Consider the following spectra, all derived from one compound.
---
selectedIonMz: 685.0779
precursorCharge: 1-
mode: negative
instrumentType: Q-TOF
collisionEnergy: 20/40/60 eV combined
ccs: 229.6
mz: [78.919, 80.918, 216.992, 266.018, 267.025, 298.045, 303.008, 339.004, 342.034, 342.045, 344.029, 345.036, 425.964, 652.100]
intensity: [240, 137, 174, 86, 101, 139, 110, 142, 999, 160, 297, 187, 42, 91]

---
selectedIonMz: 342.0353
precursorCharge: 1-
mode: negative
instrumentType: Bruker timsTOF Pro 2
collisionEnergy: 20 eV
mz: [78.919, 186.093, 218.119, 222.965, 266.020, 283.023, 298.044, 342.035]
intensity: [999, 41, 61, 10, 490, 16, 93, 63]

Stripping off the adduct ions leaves 343.0426 from 685.0779 as [2M-H]-, 343.0426 from 342.0353 as [M-H]-.
- What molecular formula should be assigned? C14H18BrNO4
- Top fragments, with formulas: from the [2M-H]- precursor, 342.034 C14H17BrNO4-, 298.045 C13H17BrNO2-, 266.018 C12H13BrNO-, 78.919 Br-
- Structural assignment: COc1cc(Br)ccc1C(C)NC(=O)C(C)(C)C(=O)O
